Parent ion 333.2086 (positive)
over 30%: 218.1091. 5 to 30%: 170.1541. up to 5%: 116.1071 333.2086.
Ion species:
[M+H]+
Calc. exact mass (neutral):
332.2012
Composition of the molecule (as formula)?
C18H25FN4O
Assigned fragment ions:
218.1091 C12H13FN3+, 170.1541 C10H20NO+
Which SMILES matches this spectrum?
c1cc2ncnc(NCC(C)(C)N3CC(C)OC(C)C3)c2cc1F
Which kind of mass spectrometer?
Orbitrap ID-X
Collision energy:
NCE 30%
